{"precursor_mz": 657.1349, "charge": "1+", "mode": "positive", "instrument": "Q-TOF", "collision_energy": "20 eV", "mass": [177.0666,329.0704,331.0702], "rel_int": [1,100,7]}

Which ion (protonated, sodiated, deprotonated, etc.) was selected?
[2M+H]+
What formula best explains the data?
C15H12N4O3S
For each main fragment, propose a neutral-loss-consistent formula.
329.0704 C15H13N4O3S+
